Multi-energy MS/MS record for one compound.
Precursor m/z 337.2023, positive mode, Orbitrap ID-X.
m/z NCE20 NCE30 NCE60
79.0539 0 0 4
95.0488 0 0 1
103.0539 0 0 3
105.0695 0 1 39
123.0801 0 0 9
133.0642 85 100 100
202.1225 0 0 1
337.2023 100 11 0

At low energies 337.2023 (C20H25N4O+) dominates the spectrum; 133.0642 (C9H9O+) does so at high energies.
1. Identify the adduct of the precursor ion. [M+H]+
2. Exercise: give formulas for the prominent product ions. 133.0642 C9H9O+, 105.0695 C8H9+
3. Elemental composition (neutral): C20H24N4O
4. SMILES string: Cc1ccc(C(=O)N2CCN(c3ccc(C4CC4)nn3)CC2)c(C)c1
